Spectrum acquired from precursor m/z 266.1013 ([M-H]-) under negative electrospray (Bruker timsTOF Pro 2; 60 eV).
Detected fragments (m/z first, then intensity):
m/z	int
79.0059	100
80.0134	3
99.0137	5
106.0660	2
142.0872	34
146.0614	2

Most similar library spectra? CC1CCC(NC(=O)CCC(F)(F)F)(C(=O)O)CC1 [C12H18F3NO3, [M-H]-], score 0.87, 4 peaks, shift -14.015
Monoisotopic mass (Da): 267.1082
Predicted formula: C11H16F3NO3
Fragmentation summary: 142.0872 C7H12NO2-; 79.0059 C4HNO-
Fragment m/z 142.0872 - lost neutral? C4H3F3O
What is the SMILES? CC1(C(=O)O)CCCN(C(=O)CCC(F)(F)F)C1
